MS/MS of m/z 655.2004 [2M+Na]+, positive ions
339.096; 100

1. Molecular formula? C16H16N2O5
2. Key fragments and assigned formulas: 339.096 C16H16N2NaO5+
3. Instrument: Bruker timsTOF Pro 2
4. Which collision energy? 20/40 eV combined
5. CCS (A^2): 249.4
